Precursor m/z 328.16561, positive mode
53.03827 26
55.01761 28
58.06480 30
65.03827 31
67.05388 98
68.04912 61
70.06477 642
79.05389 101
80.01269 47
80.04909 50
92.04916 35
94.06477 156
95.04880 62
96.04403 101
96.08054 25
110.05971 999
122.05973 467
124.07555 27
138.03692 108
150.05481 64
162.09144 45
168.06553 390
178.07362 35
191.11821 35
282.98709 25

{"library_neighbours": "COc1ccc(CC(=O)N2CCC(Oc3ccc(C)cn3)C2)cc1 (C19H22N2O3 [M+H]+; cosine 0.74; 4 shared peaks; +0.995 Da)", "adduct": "[M+H]+", "candidate_formulas": "C18H21N3O3 (+0.1 ppm), C9H23FN7O3P (-0.2 ppm), C15H25ClF3NO (+2.0 ppm), C14H25F3NO2P (+2.5 ppm), C12H22N7O2P (+3.3 ppm); 19 CHNOPSFCl formulas within 5 ppm", "formula": "C18H21N3O3", "smiles": "Cc1ccc(OC2CCN(C(=O)c3noc4c3CCCC4)C2)nc1", "instrument": "Orbitrap ID-X", "collision_energy": "NCE 60%"}
